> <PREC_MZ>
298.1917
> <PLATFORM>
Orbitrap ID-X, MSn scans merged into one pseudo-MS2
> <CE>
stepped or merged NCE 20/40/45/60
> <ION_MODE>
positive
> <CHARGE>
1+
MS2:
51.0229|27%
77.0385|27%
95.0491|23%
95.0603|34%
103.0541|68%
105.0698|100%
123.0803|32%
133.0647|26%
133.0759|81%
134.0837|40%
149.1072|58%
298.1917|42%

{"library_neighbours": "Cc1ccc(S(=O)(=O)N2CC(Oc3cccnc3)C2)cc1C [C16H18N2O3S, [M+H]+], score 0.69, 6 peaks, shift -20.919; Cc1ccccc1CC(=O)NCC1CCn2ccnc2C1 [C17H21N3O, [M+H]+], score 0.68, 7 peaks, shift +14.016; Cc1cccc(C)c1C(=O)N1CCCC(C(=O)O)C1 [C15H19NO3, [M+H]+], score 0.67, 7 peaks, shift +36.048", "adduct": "[M+H]+", "neutral_mass": "297.1841", "formula": "C18H23N3O", "smiles": "Cc1ccc(C)c(C(=O)NCC2CCCn3cc(C)nc32)c1"}
